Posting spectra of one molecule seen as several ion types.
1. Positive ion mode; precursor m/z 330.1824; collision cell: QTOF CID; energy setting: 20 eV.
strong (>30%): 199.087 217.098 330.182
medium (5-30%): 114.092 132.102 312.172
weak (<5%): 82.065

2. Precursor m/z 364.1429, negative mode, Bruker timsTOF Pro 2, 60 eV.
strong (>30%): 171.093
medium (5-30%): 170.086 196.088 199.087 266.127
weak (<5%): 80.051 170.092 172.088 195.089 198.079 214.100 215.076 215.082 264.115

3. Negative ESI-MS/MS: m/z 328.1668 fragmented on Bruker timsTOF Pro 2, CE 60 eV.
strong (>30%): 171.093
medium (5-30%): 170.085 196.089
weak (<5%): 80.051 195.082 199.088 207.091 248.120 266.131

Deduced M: 329.1751 from 330.1824 as [M+H]+, 329.1735 from 364.1429 as [M+Cl]-, 329.1741 from 328.1668 as [M-H]-.
Q: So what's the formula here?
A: C18H23N3O3
Q: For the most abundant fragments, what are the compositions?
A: from the [M-H]- precursor, 199.088 C12H11N2O-; 196.089 C12H10N3-; 171.093 C11H11N2-; 170.085 C11H10N2-
Q: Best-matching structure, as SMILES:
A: COC1CC(CO)N(C(=O)c2nc(-c3cccc(C)c3)[nH]c2C)C1
